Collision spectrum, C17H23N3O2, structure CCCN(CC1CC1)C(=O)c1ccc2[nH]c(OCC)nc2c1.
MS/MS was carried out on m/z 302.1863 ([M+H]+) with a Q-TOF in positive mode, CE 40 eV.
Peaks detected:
105.045 48 C6H5N2+
133.040 310 C7H5N2O+
135.056 182 C7H7N2O+
147.055 48 C8H7N2O+
160.050 53
161.035 999 C8H5N2O2+
189.067 111 C10H9N2O2+
190.065 39
220.109 65 C11H14N3O2+
